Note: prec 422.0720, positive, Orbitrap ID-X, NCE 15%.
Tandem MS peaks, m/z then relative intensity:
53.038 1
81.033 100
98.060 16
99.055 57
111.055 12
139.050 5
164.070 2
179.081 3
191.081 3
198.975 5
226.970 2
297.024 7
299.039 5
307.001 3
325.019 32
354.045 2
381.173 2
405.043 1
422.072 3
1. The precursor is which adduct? [M+H]+
2. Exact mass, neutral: 421.0637
3. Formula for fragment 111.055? C5H7N2O+
4. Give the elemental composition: C18H20BrN3O4
5. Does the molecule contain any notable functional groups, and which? amide, benzene ring, furan, aryl bromide
6. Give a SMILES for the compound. CC(CC(=O)NCc1ccco1)=NNC(=O)COc1ccc(C)cc1Br
